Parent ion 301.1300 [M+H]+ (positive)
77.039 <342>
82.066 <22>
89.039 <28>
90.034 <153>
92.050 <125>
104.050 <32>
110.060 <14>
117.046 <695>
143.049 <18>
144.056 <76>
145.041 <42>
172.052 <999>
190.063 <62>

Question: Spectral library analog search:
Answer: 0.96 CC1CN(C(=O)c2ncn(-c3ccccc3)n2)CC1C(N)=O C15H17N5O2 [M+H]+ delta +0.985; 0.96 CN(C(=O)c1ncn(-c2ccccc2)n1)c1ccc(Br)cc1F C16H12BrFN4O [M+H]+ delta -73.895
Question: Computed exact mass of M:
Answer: 300.1222
Question: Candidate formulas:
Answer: C15H16N4O3 (+1.6 ppm), C15H19ClF2N2 (+7.5 ppm), C10H22FN2O5P (-7.7 ppm); 37 CHNOPSFCl formulas within 10 ppm
Question: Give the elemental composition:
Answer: C15H16N4O3
Question: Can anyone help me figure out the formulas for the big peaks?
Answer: 172.052 C9H6N3O+; 90.034 C6H4N+; 77.039 C6H5+
Question: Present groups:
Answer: carboxylic acid; amide; benzene ring; piperidine
Question: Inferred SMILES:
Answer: O=C(O)C1CCN(C(=O)c2ncn(-c3ccccc3)n2)CC1
Question: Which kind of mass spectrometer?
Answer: Bruker timsTOF Pro 2
Question: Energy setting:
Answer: 60 eV
Question: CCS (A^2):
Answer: 170.3
